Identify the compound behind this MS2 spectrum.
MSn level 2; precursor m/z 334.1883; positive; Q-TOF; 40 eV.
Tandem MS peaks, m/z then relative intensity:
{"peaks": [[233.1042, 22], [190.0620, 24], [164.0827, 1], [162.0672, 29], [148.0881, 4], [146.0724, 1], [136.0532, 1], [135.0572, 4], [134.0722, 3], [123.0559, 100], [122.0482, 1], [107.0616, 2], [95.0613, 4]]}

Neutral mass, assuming [M+H]+: 334.1883 - 1.0073 = 333.1810 Da.
Considering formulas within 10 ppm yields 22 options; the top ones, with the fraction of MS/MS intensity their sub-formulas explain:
C13H24FN5O4 -0.6 ppm, 100%
C14H28N3O4P -2.2 ppm, 100%
C16H23N5O3 +2.8 ppm, 100%
C11H24ClN9O +5.4 ppm, 99%
Fragment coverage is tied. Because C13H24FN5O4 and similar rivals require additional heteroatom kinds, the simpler C16H23N5O3 is chosen (+2.8 ppm; RDBE 8).
Annotated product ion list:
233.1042 C11H13N4O2+, loss of C5H11NO
190.0620 C9H8N3O2+, loss of C7H16N2O
162.0672 C8H8N3O+, loss of C8H16N2O2
148.0881 C8H10N3+, loss of C8H14N2O3
135.0572 C7H7N2O+, loss of C9H17N3O2
123.0559 C6H7N2O+, loss of C10H17N3O2
95.0613 C5H7N2+, loss of C11H17N3O3
Candidate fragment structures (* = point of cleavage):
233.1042 *Cc1cn(C)nc1C(=O)N(C)Cc1ccon1
162.0672 *Cc1cn(C)nc1C(=O)N(C)C*
123.0559 *Cc1cn(C)nc1C(*)=O
95.0613 *Cc1cn(C)nc1*
Result: 4-[(3-methoxypyrrolidin-1-yl)methyl]-N,1-dimethyl-N-[(1,2-oxazol-3-yl)methyl]-1H-pyrazole-3-carboxamide | C16H23N5O3 | C(c1cn(C)nc1C(=O)N(C)Cc1ccon1)N1CCC(OC)C1
